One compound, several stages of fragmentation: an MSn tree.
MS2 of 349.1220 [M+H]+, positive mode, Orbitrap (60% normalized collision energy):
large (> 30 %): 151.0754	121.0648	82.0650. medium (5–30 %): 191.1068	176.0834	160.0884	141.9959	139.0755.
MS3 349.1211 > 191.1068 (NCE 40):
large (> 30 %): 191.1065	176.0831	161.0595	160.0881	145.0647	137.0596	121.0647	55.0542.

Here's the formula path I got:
C17H21N2O4S+ -(C5H6N2O2S)-> C12H15O2+
1. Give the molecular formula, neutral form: C17H20N2O4S
2. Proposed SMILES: COc1ccc(C2CCCN2Cc2nc(C(=O)O)cs2)c(OC)c1
3. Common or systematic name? 2-{[2-(2,4-dimethoxyphenyl)pyrrolidin-1-yl]methyl}-1,3-thiazole-4-carboxylic acid
